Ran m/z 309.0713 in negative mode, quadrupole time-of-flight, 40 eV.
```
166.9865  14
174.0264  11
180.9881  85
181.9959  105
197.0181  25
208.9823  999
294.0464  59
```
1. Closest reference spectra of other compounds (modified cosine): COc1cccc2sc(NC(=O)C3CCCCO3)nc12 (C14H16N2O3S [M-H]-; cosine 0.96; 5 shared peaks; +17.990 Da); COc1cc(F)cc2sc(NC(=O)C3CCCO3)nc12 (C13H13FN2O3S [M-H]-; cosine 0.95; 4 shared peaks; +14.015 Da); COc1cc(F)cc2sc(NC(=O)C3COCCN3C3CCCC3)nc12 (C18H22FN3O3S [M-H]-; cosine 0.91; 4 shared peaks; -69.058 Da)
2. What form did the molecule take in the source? [M-H]-
3. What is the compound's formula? C14H15FN2O3S
4. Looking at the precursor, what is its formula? C14H14FN2O3S-
5. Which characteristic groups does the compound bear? amide; methoxy; benzene ring; thiazole; aryl fluoride
6. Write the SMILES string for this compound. COc1cc(F)cc2sc(NC(=O)C3CCCCO3)nc12
